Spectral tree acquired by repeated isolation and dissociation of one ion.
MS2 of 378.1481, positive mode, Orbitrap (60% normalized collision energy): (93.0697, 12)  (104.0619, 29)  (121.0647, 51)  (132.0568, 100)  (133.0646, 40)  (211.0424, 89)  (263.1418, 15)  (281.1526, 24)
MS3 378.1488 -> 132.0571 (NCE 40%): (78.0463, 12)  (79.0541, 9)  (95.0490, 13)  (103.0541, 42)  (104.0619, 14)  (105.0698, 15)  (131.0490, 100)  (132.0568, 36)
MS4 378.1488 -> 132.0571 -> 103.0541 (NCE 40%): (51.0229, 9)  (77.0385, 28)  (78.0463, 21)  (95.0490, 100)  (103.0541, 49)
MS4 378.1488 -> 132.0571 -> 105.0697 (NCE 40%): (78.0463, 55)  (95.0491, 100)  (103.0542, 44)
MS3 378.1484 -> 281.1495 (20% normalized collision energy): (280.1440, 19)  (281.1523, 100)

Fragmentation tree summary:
C18H24N3O4S+ -(C9H16N3O3S)-> C9H8O+ -(CHO)-> C8H7+
What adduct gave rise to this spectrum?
[M+H]+
Best-fit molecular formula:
C18H23N3O4S
Assigned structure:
CCc1ccc(S(C)(=O)=O)cc1C(=O)Nc1cc(C2CCOCC2)[nH]n1
